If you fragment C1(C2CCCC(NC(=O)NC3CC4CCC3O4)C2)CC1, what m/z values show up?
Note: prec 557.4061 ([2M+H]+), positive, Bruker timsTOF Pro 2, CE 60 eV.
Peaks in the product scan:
70.064|12
79.053|14
114.094|100
CCS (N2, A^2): 248.7
